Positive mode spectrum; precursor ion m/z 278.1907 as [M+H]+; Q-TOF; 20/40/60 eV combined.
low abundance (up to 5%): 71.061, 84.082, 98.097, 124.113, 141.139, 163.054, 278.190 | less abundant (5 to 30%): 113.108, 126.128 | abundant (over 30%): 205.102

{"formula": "C12H27N3O2S", "groups": "tertiary amine; sulfonamide; piperidine", "smiles": "C(C)N(CC)S(=O)(=O)NC1CCN(CCC)CC1", "name": "diethyl[(1-propylpiperidin-4-yl)sulfamoyl]amine"}
